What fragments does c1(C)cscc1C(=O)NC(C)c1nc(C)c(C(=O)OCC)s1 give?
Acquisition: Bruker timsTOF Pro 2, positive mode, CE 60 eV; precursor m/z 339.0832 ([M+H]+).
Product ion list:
Small peaks: 73.0107; 68.9794; 99.0059
Mid-size peaks: 170.0273; 126.0372; 127.0027
Big peaks: 125.0059; 97.0107
CCS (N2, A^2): 180.0
